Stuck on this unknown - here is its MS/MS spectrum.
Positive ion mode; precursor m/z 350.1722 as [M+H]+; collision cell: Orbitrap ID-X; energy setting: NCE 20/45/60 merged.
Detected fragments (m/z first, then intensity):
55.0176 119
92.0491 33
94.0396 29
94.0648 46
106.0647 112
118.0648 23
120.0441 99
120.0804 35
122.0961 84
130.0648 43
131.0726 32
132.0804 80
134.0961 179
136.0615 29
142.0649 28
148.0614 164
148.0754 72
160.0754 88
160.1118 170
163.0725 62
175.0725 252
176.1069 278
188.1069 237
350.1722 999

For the [M+H]+ case the neutral comes to 350.1722 - 1.0073 = 349.1649 Da.
23 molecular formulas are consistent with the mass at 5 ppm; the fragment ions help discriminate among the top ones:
C18H19N7O -0.5 ppm, 100%
C20H22F3NO -1.2 ppm, 90%
C17H23N3O5 +3.3 ppm, 78%
C15H20FN7O2 -3.8 ppm, 100%
C17H23F4NO2 -4.5 ppm, 73%
Tied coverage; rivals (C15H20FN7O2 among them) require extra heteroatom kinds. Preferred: C18H19N7O, -0.5 ppm, RDBE 13.
Fragment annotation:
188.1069 C12H14NO+, loss of C6H6N6
176.1069 C11H14NO+, loss of C7H6N6
175.0725 C7H7N6+, loss of C11H13NO
160.1118 C11H14N+, loss of C7H6N6O
148.0614 C6H6N5+, loss of C12H14N2O
134.0961 C9H12N+, loss of C9H8N6O
120.0441 C7H6NO+, loss of C11H14N6
106.0647 C7H8N+, loss of C11H12N6O
55.0176 C3H3O+, loss of C15H17N7
Identified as CCN(C(=O)C1CN(c2cc(-n3cncn3)ncn2)C1)c1ccccc1 (molecular formula C18H19N7O).
